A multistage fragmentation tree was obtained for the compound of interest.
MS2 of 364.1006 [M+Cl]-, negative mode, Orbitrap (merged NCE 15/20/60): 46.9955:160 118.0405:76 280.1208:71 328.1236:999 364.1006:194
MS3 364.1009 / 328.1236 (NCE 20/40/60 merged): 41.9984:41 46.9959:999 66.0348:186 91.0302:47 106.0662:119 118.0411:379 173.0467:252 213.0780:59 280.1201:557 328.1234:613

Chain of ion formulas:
C16H19ClN5OS-, minus ClH gives C16H18N5OS-
- What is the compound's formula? C16H19N5OS
- Deduced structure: CSCCC(C(=O)NCc1nnc2ccccn12)n1cccc1
- What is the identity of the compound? 4-(methylsulfanyl)-2-(1H-pyrrol-1-yl)-N-([1,2,4]triazolo[4,3-a]pyridin-3-ylmethyl)butanamide
